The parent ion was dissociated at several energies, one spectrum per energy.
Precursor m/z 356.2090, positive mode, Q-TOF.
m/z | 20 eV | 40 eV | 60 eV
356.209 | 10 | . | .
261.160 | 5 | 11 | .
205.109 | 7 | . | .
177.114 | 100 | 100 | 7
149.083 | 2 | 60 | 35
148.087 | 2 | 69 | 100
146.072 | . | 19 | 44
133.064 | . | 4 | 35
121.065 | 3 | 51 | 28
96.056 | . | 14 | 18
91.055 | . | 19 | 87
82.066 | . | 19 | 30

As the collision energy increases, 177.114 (C9H13N4+) gives way to 148.087 (C8H10N3+) as the dominant ion.
1. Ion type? [M+H]+
2. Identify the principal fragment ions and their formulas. 261.160 C15H21N2O2+, 177.114 C9H13N4+, 149.083 C7H9N4+, 148.087 C8H10N3+, 146.072 C8H8N3+, 133.064 C9H9O+, 121.065 C8H9O+, 96.056 C4H6N3+
3. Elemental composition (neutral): C19H25N5O2
4. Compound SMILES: COc1ccccc1CN(C)C(=O)CN1CCCC1c1ccc(N)nn1
5. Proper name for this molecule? 2-[2-(6-aminopyridazin-3-yl)pyrrolidin-1-yl]-N-[(2-methoxyphenyl)methyl]-N-methylacetamide
